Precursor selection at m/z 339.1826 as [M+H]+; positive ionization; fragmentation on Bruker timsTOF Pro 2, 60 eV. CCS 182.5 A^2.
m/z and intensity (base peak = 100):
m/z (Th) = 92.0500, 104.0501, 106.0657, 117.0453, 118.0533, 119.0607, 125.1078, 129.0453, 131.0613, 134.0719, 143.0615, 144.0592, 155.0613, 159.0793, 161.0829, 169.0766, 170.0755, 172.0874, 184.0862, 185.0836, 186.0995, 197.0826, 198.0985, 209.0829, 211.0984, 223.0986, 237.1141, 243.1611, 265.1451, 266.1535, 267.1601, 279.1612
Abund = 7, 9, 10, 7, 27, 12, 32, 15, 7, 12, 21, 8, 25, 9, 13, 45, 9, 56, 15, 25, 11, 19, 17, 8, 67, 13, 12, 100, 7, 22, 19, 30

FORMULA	C19H22N4O2
SMILES	O=C(O)CCCc1nc2ccccc2c2nc(C3CCCCC3)nn12
